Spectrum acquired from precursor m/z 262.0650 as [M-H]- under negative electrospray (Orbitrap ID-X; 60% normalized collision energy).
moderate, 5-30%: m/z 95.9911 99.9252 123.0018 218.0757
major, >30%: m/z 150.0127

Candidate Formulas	C10H15FNO4P (0.0 ppm), C7H14ClN7S (+1.1 ppm), C12H13N3O2S (-2.2 ppm), C6H12F3N3O5 (-2.4 ppm), C12H10F5N (-4.0 ppm); 16 CHNOPSFCl formulas within 5 ppm
Formula	C12H13N3O2S
Fragments	218.0757 C11H12N3S-, 150.0127 C6H4N3S-
Smiles	O=C(O)C1CCCN(c2ncnc3sccc23)C1
